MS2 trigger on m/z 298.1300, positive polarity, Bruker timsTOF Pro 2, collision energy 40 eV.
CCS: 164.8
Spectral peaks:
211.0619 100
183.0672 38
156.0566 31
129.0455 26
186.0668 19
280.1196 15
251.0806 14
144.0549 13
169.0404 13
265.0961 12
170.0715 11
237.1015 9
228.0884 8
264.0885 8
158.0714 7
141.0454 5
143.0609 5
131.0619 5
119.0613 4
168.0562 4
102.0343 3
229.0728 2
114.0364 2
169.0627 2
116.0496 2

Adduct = [M+H]+
Neutral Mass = 297.1226
Precursor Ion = C15H16N5O2+
Fragments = 280.1196 C15H14N5O+, 211.0619 C11H7N4O+, 183.0672 C10H7N4+
Neutral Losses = H2O (water) to 280.1196
Formula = C15H15N5O2
Rdbe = 11
Groups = alcohol; aniline nitrogen; benzene ring; pyrazole; pyrimidine
Smiles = O=c1[nH]c(NC2(CO)CC2)nc2c1cnn2-c1ccccc1
